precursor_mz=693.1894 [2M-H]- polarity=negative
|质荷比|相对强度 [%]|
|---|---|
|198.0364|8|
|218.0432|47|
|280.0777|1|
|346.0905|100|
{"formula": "C15H16F3NO5", "fragments": "346.0905 C15H15F3NO5-; 218.0432 C9H7F3NO2-", "smiles": "O=C(c1ccc(OCC(F)(F)F)cc1)N1CCC(O)(C(=O)O)CC1", "instrument": "Bruker timsTOF Pro 2", "collision_energy": "60 eV", "ccs": "246.3"}
